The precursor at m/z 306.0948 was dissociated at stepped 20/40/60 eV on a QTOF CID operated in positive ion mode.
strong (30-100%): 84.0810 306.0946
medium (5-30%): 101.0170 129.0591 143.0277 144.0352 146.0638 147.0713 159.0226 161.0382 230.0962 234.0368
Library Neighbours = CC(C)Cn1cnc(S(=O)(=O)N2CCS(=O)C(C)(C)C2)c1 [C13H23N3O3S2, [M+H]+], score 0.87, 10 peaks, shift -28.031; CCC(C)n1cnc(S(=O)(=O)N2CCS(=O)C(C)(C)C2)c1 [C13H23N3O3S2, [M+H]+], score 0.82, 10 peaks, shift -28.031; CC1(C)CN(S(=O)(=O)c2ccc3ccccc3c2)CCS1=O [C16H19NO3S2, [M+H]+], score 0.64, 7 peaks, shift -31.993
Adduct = [M+H]+
Candidate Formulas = C11H19N3O3S2 (+2.4 ppm), C12H12FN7S (+5.3 ppm), C10H14F2N5O2P (+7.2 ppm); 46 CHNOPSFCl formulas within 10 ppm
Formula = C11H19N3O3S2
Precursor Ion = C11H20N3O3S2+
Fragments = 230.0962 C9H16N3O2S+, 143.0277 C5H7N2OS+, 84.0810 C5H10N+
Rdbe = 4
Smiles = c1(S(=O)(=O)N2CCS(=O)C(C)(C)C2)cn(C)c(C)n1
Name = 4-[(1,2-dimethyl-1H-imidazol-4-yl)sulfonyl]-2,2-dimethyl-1lambda4-thiomorpholin-1-one
